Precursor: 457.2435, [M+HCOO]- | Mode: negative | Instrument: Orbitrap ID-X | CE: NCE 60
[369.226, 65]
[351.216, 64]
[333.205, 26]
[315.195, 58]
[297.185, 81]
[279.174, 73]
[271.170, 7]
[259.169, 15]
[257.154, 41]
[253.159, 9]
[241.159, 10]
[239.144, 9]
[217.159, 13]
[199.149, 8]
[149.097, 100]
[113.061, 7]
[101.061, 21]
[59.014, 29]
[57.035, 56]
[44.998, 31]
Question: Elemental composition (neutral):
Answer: C22H36O7
Question: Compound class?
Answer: Prenol lipids / Diterpenoids
Question: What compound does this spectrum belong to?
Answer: Grayanotoxin i
Question: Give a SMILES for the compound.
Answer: CC(=O)OC1C2CCC3C(C)(O)C4CC(O)C(C)(C)C4(O)C(O)CC13CC2(C)O
Question: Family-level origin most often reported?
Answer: Ericaceae
